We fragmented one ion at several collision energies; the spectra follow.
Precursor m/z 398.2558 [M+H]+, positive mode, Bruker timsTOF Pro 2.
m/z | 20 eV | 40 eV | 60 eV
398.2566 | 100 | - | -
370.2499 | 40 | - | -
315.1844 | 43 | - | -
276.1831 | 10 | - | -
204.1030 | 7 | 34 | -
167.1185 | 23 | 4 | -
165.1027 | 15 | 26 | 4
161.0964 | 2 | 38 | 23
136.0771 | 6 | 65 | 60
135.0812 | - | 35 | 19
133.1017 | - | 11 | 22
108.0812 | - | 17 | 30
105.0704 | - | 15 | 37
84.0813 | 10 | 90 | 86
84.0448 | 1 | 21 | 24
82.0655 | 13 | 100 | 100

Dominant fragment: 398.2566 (C22H32N5O2+) at low energy, 82.0655 (C5H8N+) at high energy.
Q: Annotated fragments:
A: 276.1831 C14H22N5O+, 204.1030 C12H14NO2+, 161.0964 C11H13O+, 135.0812 C9H11O+, 133.1017 C10H13+, 105.0704 C8H9+, 84.0813 C5H10N+, 84.0448 C4H6NO+
Q: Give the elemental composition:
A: C22H31N5O2
Q: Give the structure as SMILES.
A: Cc1ccc(OC2CCN(C(=O)c3nnn(C4CCNCC4)c3C)CC2)cc1C
